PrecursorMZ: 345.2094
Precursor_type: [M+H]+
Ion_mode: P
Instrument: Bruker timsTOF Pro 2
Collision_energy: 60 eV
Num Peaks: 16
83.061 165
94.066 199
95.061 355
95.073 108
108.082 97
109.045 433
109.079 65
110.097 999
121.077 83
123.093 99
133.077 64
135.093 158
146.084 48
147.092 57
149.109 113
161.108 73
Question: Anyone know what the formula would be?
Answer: C19H25FN4O
Question: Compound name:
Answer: 2-(2-fluorophenyl)-N-{[(2R,3S)-1-methyl-2-(1-methyl-1H-imidazol-5-yl)piperidin-3-yl]methyl}acetamide
Question: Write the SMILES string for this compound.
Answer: C(=O)(Cc1ccccc1F)NCC1CCCN(C)C1c1cncn1C
